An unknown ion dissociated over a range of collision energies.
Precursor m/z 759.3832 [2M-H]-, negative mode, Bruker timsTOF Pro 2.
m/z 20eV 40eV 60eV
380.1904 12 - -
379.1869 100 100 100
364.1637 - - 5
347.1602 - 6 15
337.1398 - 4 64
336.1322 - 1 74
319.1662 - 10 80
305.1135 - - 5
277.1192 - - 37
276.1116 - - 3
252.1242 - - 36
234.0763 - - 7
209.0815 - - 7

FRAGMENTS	379.1869 C19H27N2O6-; 347.1602 C18H23N2O5-; 337.1398 C16H21N2O6-; 319.1662 C17H23N2O4-; 277.1192 C14H17N2O4-; 252.1242 C13H18NO4-
FORMULA	C19H28N2O6
SMILES	C1COC(CN(C)CC(=O)O)CN1C(=O)c1ccc(OC(C)C)c(OC)c1
NAME	2-[({4-[3-methoxy-4-(propan-2-yloxy)benzoyl]morpholin-2-yl}methyl)(methyl)amino]acetic acid
